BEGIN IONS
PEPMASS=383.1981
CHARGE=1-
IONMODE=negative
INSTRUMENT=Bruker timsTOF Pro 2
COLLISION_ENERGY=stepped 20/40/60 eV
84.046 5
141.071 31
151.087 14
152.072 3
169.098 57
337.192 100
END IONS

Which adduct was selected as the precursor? [M+HCOO]-
Exact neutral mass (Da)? 338.1994
Which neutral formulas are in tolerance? C21H26N2O2 (+1.4 ppm), C18H27FN2O3 (-2.0 ppm), C16H27ClN6 (+3.9 ppm); 30 CHNOPSFCl formulas within 10 ppm
What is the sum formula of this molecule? C21H26N2O2
Canonical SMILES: c1ccc2cc(CC(C)NC(=O)CCCNC(=O)C3CC3)ccc2c1
